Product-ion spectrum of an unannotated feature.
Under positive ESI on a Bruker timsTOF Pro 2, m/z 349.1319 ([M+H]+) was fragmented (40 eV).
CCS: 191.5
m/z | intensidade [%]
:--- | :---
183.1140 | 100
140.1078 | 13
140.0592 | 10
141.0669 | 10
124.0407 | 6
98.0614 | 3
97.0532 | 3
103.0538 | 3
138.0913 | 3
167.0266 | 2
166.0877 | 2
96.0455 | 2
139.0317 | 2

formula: C18H21ClN2O3
smiles: c12cccc(Cl)c1OCCC2NC(=O)c1oc(CC(C)C)nc1C
